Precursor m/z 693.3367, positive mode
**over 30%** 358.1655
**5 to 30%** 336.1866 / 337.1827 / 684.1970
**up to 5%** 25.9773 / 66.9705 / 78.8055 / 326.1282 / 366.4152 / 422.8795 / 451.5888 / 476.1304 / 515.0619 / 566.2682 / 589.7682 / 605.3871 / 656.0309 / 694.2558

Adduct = [2M+Na]+
Formula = C19H21N5O
Precursor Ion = C38H42N10NaO2+
Instrument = Bruker timsTOF Pro 2
Collision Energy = 20 eV
